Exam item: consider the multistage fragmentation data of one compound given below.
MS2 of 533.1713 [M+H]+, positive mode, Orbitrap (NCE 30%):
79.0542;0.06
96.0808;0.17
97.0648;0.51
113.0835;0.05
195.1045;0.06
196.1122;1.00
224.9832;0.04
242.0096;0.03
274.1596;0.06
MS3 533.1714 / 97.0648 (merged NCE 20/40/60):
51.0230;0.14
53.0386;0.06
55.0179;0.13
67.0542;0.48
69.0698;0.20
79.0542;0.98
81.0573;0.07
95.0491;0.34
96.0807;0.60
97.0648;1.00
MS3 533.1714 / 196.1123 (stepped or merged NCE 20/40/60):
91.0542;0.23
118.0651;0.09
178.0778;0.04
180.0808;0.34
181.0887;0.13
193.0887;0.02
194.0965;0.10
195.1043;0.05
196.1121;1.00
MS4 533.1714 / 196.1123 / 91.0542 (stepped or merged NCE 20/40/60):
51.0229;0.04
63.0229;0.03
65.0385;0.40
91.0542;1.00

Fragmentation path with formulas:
C27H28F3N2O4S+, minus C21H19F3N2O3S gives C6H9O+
C27H28F3N2O4S+, minus C13H14F3NO4S gives C14H14N+, minus C7H7N gives C7H7+
- Molecular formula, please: C27H27F3N2O4S
- Please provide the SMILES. O=S(=O)(NC1CCCC(N2c3ccccc3CCc3ccccc32)C1O)c1ccc(OC(F)(F)F)cc1
- Putative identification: SMAP-2
